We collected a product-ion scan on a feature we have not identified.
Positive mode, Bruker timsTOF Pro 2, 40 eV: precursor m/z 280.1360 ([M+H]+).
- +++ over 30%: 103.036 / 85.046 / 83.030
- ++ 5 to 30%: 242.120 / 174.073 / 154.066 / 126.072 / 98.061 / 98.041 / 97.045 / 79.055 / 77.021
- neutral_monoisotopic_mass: 279.1282
- Can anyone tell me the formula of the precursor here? C12H20F2NO4+
- Major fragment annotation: 174.073 C8H10F2NO+; 103.036 C5H5F2+; 98.061 C5H8NO+; 85.046 C5H6F+; 77.021 C3H3F2+
- What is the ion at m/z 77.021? C3H3F2+
- From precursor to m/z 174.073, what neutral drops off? C4H10O3
- What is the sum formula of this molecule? C12H19F2NO4
- Number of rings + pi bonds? 3
- functional_groups: amide, alcohol, methoxy, morpholine
- What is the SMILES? COCC1CN(C(=O)C(F)(F)C2(O)CCC2)CCO1
